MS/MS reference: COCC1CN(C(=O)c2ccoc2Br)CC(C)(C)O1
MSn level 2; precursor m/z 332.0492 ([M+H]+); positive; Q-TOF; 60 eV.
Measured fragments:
92.9977	2	C5HO2+
104.9342	6
106.9133	13
116.9342	36	C3H2Br+
130.9133	50
144.9287	6	C4H2BrO+
172.9240	100	C5H2BrO2+
CCS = 160.2
